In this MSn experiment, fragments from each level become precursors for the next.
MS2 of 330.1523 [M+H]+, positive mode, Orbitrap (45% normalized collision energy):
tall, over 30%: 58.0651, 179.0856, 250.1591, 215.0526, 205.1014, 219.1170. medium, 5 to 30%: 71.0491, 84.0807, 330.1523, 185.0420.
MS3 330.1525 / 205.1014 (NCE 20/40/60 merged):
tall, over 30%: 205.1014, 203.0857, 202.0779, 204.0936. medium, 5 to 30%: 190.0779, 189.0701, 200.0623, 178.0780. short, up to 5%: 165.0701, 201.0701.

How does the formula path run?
C19H24NO2S+, minus C3H11NO2S gives C16H13+
1. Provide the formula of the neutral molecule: C19H23NO2S
2. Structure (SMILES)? O=S1(=O)Cc2ccccc2-c2ccccc2C1CCCN(C)C
